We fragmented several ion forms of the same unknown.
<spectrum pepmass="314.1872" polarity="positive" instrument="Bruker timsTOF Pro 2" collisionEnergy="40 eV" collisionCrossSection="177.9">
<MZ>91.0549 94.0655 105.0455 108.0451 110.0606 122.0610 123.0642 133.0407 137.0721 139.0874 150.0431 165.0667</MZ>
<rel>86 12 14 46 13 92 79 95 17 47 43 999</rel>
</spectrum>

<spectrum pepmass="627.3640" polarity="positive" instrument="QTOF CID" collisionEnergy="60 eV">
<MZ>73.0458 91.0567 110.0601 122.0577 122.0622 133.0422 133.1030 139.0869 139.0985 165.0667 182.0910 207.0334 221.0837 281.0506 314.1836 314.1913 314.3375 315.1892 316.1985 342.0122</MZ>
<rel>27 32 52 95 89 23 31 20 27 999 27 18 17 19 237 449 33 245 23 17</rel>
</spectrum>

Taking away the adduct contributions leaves 313.1799 from 314.1872 as [M+H]+; 313.1784 from 627.3640 as [2M+H]+.
- State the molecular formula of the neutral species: C18H23N3O2
- Annotated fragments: from the [2M+H]+ precursor, 133.1030 C10H13+, 122.0622 C7H8NO+, 110.0601 C6H8NO+, 91.0567 C7H7+
- Best-matching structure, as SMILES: COc1ccc(CNC(=O)NC(c2ccccc2)C(C)C)cn1
- Name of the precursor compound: 3-[(6-methoxypyridin-3-yl)methyl]-1-(2-methyl-1-phenylpropyl)urea
